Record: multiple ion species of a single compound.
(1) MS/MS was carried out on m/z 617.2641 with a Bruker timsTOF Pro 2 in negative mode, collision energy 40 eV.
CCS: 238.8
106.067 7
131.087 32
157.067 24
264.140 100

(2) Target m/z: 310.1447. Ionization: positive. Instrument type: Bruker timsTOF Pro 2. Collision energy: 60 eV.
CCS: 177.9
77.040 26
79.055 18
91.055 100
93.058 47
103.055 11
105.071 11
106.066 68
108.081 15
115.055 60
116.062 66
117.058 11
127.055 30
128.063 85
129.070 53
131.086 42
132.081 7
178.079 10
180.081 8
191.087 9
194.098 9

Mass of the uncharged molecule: 309.1357 from 617.2641 as [2M-H]-, 309.1374 from 310.1447 as [M+H]+.
Formula: C19H19NO3
Fragments: from the [M+H]+ precursor, 128.063 C10H8+, 116.062 C9H8+, 115.055 C9H7+, 106.066 C7H8N+, 91.055 C7H7+
Smiles: O=C(O)Cc1cccc(NC(=O)Cc2cccc(C3CC3)c2)c1
